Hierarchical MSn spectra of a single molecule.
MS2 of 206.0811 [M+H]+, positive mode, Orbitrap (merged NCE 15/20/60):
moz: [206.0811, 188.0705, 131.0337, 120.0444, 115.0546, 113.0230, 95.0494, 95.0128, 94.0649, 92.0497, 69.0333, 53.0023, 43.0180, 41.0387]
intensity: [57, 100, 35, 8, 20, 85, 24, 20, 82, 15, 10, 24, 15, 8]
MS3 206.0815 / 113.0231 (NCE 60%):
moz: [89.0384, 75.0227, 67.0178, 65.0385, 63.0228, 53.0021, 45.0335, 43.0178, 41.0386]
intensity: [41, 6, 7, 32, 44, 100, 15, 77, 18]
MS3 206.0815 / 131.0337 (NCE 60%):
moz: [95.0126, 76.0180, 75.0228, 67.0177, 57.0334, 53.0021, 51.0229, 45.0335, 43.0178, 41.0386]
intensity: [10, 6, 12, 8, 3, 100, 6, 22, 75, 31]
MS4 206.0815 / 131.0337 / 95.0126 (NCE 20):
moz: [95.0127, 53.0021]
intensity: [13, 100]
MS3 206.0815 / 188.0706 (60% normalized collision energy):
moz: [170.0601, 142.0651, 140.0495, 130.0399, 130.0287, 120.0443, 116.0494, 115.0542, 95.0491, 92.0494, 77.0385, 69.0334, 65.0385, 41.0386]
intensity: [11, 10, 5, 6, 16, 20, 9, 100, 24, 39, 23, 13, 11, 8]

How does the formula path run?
C11H12NO3+, minus C6H7N gives C5H5O3+
C11H12NO3+, minus H2O gives C11H10NO2+
1. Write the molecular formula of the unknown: C11H11NO3
2. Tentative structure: O=C(O)C1(C(=O)Nc2ccccc2)CC1
